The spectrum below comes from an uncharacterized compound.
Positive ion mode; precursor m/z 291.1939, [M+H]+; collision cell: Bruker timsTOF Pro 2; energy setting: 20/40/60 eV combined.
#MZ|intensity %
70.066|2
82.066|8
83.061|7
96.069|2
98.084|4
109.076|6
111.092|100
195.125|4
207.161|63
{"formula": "C14H22N6O", "groups": "tertiary amine, piperazine, pyrazole", "smiles": "Cc1noc(C2CN(CCc3ccnn3C)CCN2C)n1"}
